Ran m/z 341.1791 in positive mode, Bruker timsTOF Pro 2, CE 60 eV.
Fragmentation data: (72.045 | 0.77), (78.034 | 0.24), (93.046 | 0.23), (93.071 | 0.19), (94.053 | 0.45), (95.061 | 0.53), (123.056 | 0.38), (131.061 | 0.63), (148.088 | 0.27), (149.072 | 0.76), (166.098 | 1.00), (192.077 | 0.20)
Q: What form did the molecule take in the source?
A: [M+H]+
Q: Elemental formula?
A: C16H22F2N4O2
Q: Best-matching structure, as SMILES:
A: CN(C)C(=O)c1ccnc(NC(=O)NCCC2CCC(F)(F)C2)c1
